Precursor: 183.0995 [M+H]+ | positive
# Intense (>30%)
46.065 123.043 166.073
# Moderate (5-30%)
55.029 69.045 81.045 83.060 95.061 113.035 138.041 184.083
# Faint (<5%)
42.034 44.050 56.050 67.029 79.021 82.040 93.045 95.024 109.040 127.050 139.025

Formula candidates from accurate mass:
C8H13F3O (+2.1 ppm), C6H10N6O (+3.4 ppm)
Proposed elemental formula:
C6H10N6O
Key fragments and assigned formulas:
166.073 C6H8N5O+; 138.041 C4H4N5O+; 95.024 C4H3N2O+; 69.045 C3H5N2+; 67.029 C3H3N2+; 55.029 C2H3N2+; 46.065 C2H8N+; 44.050 C2H6N+
Which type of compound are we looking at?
Carboxylic acid derivatives
Chemical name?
dacarbazine
Output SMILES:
CN(C)N=Nc1nc[nH]c1C(N)=O
Instrument:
Orbitrap ID-X
CE:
NCE 20%
